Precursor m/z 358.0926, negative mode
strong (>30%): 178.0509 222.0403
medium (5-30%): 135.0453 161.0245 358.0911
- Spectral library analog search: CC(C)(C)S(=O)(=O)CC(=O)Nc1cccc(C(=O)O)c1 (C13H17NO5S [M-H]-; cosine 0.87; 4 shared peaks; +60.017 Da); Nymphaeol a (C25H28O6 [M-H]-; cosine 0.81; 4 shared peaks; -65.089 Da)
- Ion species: [M-H]-
- Formulas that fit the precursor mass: C18H17NO7 (-1.7 ppm), C11H23ClN3O6P (-4.0 ppm), C13H20F3NO5S (-4.3 ppm); 51 CHNOPSFCl formulas within 5 ppm
- From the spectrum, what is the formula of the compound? C18H17NO7
- Give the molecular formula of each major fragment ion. 222.0403 C10H8NO5-, 178.0509 C9H8NO3-, 161.0245 C9H5O3-, 135.0453 C8H7O2-
- MS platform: Orbitrap ID-X
- Energy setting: NCE 20%
